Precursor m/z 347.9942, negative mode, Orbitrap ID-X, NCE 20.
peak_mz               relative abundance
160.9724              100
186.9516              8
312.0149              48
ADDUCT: [M+Cl]-
FORMULA: C13H12FNO3S2
SMILES: Cc1ccc(F)cc1NC(=O)CS(=O)(=O)c1cccs1
